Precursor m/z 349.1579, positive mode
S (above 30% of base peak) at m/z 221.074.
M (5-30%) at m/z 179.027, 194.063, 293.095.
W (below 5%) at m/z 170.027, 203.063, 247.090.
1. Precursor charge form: [M+H]+
2. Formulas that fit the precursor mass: C18H24N2O3S (-0.4 ppm), C11H21FN8O2S (+4.0 ppm), C13H19F3N6O2 (-4.4 ppm); 34 CHNOPSFCl formulas within 5 ppm
3. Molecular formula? C18H24N2O3S
4. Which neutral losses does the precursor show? C4H8 (butene) to 293.095
5. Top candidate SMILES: CCCCOC(=O)C(C)n1cnc2sc3c(c2c1=O)CCC(C)C3
6. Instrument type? Orbitrap ID-X
7. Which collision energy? NCE 60
